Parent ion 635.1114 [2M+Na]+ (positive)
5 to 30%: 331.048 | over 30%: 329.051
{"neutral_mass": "306.0609", "formula": "C13H14N4OS2", "instrument": "Bruker timsTOF Pro 2", "collision_energy": "20 eV", "ccs": "248.8"}
